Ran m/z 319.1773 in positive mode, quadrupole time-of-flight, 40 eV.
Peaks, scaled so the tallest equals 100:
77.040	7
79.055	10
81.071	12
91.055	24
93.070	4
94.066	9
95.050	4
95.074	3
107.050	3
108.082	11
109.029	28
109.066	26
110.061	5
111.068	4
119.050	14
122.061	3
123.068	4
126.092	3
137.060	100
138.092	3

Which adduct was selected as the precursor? [M+H]+
Mass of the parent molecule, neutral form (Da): 318.1692
Assign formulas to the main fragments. 137.060 C8H9O2+; 119.050 C8H7O+; 109.066 C7H9O+; 109.029 C6H5O2+; 91.055 C7H7+
What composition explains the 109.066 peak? C7H9O+
Elemental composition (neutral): C16H22N4O3
functional_groups: amide, methoxy, pyrrolidine, furan
Write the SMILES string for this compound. C1C(OC)C(c2cn(C)nn2)CN1C(=O)c1occc1C(C)C
